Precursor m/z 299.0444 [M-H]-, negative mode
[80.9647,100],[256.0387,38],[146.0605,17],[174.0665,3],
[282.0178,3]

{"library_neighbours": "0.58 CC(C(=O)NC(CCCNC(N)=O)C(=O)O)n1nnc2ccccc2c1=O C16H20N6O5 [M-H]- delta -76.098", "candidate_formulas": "C12H19Cl2FOS (-0.3 ppm), C14H12F3O2P (-3.4 ppm), C10H9FN4O6 (+3.5 ppm), C10H12N4O5S (-3.9 ppm), C6H8F4N8S (-4.0 ppm); 32 CHNOPSFCl formulas within 5 ppm", "formula": "C10H12N4O5S", "precursor_ion": "C10H11N4O5S-", "fragments": "282.0178 C10H8N3O5S-; 256.0387 C9H10N3O4S-; 174.0665 C9H8N3O-; 146.0605 C9H8NO-; 80.9647 HO3S-", "class": "Organoheterocyclic compounds > Indoles and derivatives", "name": "Carbazochrome sulfonic acid", "smiles": "CN1c2cc(O)c(N=NC(N)=O)cc2CC1S(=O)(=O)O", "instrument": "Orbitrap ID-X", "collision_energy": "NCE 30"}
